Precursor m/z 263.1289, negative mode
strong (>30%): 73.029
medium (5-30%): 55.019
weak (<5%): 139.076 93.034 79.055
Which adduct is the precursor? [M-H]-
Mass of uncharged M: 264.1362
MolecularFormula: C15H20O4
Chemical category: Terpene lactones
Can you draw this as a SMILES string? CC1=CC2OC(=O)C(C)C2CCC(C(=O)O)=CCC1
MS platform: Orbitrap ID-X
Energy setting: NCE 60%
